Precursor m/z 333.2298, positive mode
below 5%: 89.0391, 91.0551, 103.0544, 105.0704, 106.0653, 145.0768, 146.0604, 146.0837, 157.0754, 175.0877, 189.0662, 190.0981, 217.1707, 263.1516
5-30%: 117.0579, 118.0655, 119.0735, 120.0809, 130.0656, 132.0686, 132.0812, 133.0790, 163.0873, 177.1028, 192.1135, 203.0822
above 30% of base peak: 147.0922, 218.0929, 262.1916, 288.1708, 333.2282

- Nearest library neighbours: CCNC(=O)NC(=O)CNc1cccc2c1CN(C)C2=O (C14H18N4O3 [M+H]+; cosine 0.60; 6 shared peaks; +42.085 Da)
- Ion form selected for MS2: [M+H]+
- Which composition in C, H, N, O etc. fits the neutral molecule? C18H28N4O2
- Write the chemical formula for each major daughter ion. 288.1708 C16H22N3O2+; 262.1916 C15H24N3O+; 147.0922 C9H11N2+
- Title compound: 3-ethyl-1-(2-{[2-(3-methylbutan-2-yl)-2,3-dihydro-1H-isoindol-4-yl]amino}acetyl)urea
- Structure, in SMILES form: CCNC(=O)NC(=O)CNc1cccc2c1CN(C(C)C(C)C)C2
- Instrument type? Bruker timsTOF Pro 2
- Which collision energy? 20/40/60 eV combined
- CCS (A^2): 176.2
